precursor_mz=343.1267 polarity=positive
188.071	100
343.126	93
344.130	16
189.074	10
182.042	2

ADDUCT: [M+H]+
FORMULA: C16H17F3N2O3
FRAGMENTS: 188.071 C11H10NO2+
GROUPS: amide; alcohol; benzene ring; pyrrolidine; trifluoromethyl
NAME: N-{3-[3-hydroxy-3-(trifluoromethyl)pyrrolidine-1-carbonyl]phenyl}cyclopropanecarboxamide
SMILES: O=C(Nc1cccc(C(=O)N2CCC(O)(C(F)(F)F)C2)c1)C1CC1
INSTRUMENT: Bruker timsTOF Pro 2
COLLISION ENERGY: 20 eV
CCS: 178.0
